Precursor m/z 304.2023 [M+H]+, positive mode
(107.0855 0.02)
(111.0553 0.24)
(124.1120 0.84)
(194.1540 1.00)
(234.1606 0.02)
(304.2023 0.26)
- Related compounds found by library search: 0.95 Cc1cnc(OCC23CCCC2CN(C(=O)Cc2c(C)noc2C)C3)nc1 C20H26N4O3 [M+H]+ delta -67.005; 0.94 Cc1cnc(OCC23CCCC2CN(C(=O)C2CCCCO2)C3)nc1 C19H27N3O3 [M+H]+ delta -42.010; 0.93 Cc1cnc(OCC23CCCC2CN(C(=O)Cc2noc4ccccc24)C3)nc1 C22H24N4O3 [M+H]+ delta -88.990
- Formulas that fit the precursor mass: C17H25N3O2 (+1.1 ppm), C14H26FN3O3 (-2.6 ppm), C12H26ClN7 (+4.0 ppm), C15H30NO3P (-4.3 ppm), C16H30ClNO2 (-4.9 ppm); 6 CHNOPSFCl formulas within 5 ppm
- Which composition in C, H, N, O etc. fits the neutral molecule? C17H25N3O2
- 2D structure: Cc1cnc(OCC23CCCC2CN(C(=O)C(C)C)C3)nc1
- What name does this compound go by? 1-(3a-{[(5-methylpyrimidin-2-yl)oxy]methyl}-octahydrocyclopenta[c]pyrrol-2-yl)-2-methylpropan-1-one
- Instrument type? Orbitrap ID-X
- CE: NCE 20%
